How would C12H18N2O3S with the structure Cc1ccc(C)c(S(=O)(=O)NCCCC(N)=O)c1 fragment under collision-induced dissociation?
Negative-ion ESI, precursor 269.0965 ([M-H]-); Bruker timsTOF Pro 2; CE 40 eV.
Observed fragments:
DOMINANT, >30%: 184.0439 [C8H10NO2S-]. INTERMEDIATE, 5-30%: 78.9736 [HNO2S-] 79.9814 [H2NO2S-] 105.0711 [C8H9-] 120.0820 169.0329 [C8H9O2S-]. MINOR, <5%: 63.9623 [O2S-] 121.0658.
CCS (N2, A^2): 162.2
